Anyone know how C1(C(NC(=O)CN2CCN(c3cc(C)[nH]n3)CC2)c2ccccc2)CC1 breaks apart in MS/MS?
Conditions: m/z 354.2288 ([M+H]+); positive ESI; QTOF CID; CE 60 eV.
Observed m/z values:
91.055 100%, 116.063 27%, 131.086 24%, 129.071 14%, 115.055 13%, 164.107 12%, 149.083 9%, 103.055 5%, 128.063 5%, 124.088 3%, 108.057 3%, 136.088 3%
